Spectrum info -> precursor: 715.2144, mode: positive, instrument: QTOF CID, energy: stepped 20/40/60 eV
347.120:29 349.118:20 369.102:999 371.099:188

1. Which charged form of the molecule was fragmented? [2M+Na]+
2. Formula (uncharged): C15H23ClN2O3S
3. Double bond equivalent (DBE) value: 5
